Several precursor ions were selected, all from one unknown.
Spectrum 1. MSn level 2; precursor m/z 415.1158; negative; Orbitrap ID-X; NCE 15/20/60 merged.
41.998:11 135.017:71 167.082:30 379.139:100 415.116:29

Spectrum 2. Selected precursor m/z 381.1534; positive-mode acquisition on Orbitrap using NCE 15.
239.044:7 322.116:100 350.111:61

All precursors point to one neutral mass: 380.1464 from 415.1158 as [M+Cl]-; 380.1461 from 381.1534 as [M+H]+.
Which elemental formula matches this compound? C18H19F3N4O2. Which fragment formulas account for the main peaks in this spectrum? from the [M+H]+ precursor, 350.111 C17H15F3N3O2+, 322.116 C16H15F3N3O+. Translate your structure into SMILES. CNC(=O)C1(NC(=O)c2cccc(-n3nccc3C(F)(F)F)c2)CCCC1.
